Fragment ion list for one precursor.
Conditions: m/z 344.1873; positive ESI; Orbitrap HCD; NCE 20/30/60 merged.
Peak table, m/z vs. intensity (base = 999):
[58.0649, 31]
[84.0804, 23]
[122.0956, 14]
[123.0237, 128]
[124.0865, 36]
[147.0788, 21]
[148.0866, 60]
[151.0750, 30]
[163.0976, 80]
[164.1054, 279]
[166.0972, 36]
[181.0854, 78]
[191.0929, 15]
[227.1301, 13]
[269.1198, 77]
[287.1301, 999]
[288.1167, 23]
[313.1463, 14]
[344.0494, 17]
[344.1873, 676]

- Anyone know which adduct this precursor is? [M+H]+
- what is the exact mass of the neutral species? 343.1808
- Molecular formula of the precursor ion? C18H23FN5O+
- What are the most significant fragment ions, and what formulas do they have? 287.1301 C15H16FN4O+, 269.1198 C15H14FN4+, 164.1054 C8H12N4+, 163.0976 C8H11N4+, 148.0866 C8H10N3+, 124.0865 C6H10N3+, 123.0237 C7H4FO+, 58.0649 C3H8N+
- Which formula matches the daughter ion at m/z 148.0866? C8H10N3+
- Name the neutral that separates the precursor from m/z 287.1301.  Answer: C3H7N
- Provide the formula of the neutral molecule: C18H22FN5O
- Hydrogen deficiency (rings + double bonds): 10
- Which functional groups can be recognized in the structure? amide; tertiary amine; aniline nitrogen; benzene ring; piperazine; pyrimidine; aryl fluoride
- Propose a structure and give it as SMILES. Cc1nc(N2CCN(C)CC2)nc(C)c1NC(=O)c1cccc(F)c1
